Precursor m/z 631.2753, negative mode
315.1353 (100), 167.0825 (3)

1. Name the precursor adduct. [2M-H]-
2. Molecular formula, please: C17H20N2O4
3. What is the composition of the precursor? C34H39N4O8-
4. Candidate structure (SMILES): CCC(C)c1cc(C(=O)NC(CC(=O)O)c2ccccc2)on1
5. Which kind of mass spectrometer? Bruker timsTOF Pro 2
6. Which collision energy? stepped 20/40/60 eV
7. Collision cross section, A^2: 239.0
